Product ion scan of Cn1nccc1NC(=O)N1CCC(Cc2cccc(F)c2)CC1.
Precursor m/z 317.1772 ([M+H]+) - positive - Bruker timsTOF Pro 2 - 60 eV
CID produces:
Ion m/z:
69.008; 69.045; 81.045; 83.027; 96.056; 103.055; 109.045; 115.055; 123.062; 124.051; 133.045; 135.061
Intensity:
3; 4; 5; 9; 26; 3; 46; 5; 2; 100; 4; 11
